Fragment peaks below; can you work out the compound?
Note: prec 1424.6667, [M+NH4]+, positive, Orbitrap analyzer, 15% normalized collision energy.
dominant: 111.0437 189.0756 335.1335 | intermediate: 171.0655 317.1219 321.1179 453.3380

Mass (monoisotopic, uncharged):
1406.6354
Neutral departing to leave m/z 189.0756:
C58H93NO27
Which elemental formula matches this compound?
C66H102O32
Sum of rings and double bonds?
16
What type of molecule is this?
Prenol lipids / Terpene glycosides
Biosynthetic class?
Terpenoids; Triterpenoids; Oleanane triterpenoids
SMILES:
CC(=O)OC1C(C)OC(OC(=O)C23CCC(C)(C)CC2C2=CCC4C5(C)CCC(OC6OC(C(=O)O)C(O)C(O)C6OC6OC(CO)C(O)C(O)C6O)C(C)(C=O)C5CCC4(C)C2(C)CC3)C(OC2OC(C)C(OC3OCC(O)C(O)C3O)C(O)C2O)C1OC1OC(CO)C(O)C1O
